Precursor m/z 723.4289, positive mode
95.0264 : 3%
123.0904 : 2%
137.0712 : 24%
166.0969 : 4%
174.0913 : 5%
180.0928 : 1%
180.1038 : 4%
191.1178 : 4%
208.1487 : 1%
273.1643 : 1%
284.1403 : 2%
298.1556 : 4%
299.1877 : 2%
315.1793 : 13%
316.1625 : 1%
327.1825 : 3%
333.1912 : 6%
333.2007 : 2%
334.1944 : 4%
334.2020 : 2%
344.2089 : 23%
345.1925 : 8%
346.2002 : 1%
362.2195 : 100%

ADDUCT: [2M+H]+
FORMULA: C18H27N5O3
FRAGMENTS: 362.2195 C18H28N5O3+; 345.1925 C18H25N4O3+; 344.2089 C18H26N5O2+; 333.1912 C17H25N4O3+; 137.0712 C7H9N2O+
SMILES: CC(C)n1cc(C(=O)NCC23CC(C(N)=O)(C2)C2(CCNCC2)O3)cn1
INSTRUMENT: Bruker timsTOF Pro 2
COLLISION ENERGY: stepped 20/40/60 eV
